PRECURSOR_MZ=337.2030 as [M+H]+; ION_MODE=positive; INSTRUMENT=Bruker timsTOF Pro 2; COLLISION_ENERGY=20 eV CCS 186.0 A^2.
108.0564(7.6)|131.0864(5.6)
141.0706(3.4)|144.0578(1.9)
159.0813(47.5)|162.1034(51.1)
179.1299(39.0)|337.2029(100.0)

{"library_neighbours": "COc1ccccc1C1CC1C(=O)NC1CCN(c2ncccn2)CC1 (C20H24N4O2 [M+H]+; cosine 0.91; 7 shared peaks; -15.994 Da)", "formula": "C20H24N4O", "fragments": "179.1299 C9H15N4+; 162.1034 C9H12N3+; 159.0813 C11H11O+; 141.0706 C11H9+; 131.0864 C10H11+; 108.0564 C5H6N3+", "smiles": "c1ccnc(N2CCC(NC(=O)C3CC3c3ccccc3C)CC2)n1"}
